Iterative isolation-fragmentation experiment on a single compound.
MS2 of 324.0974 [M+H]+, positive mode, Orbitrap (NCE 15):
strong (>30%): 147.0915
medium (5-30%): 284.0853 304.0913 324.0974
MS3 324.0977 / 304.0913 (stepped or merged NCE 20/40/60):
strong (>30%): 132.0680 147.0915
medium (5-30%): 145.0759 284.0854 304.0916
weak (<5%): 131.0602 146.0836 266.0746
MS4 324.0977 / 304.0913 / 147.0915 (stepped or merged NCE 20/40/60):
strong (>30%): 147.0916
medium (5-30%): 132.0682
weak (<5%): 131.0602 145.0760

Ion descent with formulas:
C15H16F2N3OS+, minus FH gives C15H15FN3OS+, minus C6H4FNOS gives C9H11N2+
Assigned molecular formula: C15H15F2N3OS. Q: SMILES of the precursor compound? Cc1ccnc(C(NC(=O)c2ccsc2C(F)F)C2CC2)n1.
